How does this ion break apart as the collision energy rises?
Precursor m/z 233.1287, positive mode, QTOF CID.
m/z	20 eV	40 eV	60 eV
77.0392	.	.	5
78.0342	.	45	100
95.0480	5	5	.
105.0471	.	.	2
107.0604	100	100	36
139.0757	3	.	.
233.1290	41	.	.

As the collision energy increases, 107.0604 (C6H7N2+) gives way to 78.0342 (C5H4N+) as the dominant ion.
Adduct: [M+H-H2O]+
Fragments: 107.0604 C6H7N2+, 78.0342 C5H4N+
Formula: C13H18N2O3
Smiles: C(=O)(O)C(CNc1ccccn1)C1CCOCC1
